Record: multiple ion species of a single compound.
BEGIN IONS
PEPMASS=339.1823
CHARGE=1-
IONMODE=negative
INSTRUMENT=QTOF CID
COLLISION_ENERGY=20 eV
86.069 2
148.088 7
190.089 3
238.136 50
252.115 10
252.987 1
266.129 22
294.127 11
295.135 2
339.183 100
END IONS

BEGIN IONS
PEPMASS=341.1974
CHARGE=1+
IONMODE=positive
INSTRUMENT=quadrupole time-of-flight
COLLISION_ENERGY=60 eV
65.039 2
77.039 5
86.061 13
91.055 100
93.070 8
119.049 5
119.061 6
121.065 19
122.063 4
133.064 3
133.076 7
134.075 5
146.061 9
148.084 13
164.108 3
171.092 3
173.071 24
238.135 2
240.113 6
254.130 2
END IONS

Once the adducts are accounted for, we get 340.1896 from 339.1823 as [M-H]-; 340.1901 from 341.1974 as [M+H]+.
- Identify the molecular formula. C19H24N4O2
- Fragmentation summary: from the [M-H]- precursor, 294.127 C17H16N3O2-; 266.129 C16H16N3O-; 252.115 C15H14N3O-; 238.136 C15H16N3-; 148.088 C8H10N3-
- What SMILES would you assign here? CN(C)C(=O)COc1ccccc1CNc1ccnc(C2(C)CC2)n1
